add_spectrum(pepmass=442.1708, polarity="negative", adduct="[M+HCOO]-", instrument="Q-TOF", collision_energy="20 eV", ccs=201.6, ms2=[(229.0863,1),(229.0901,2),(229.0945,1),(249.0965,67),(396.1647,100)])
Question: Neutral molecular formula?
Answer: C21H21F2N5O
Question: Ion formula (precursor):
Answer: C22H22F2N5O3-
Question: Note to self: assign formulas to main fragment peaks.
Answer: 396.1647 C21H20F2N5O-, 249.0965 C12H11F2N4-
Question: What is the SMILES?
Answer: c1ccc(F)c(F)c1Cc1nnc2n1CCN(C(=O)NCCc1ccccc1)C2
